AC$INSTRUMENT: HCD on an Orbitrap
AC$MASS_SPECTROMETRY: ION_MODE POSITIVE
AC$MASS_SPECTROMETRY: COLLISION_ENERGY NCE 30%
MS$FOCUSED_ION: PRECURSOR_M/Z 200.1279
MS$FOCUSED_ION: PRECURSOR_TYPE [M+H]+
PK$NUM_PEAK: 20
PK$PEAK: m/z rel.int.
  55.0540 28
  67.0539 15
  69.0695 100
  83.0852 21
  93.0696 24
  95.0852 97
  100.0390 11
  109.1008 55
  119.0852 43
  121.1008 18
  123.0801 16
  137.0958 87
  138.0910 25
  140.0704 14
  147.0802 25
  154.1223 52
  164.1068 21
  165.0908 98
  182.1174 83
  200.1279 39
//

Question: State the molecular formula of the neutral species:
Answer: C10H17NO3
Question: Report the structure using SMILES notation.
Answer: CC(C)CC1CC(C(=O)O)CC(=O)N1
Question: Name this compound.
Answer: 2-(2-methylpropyl)-6-oxopiperidine-4-carboxylic acid
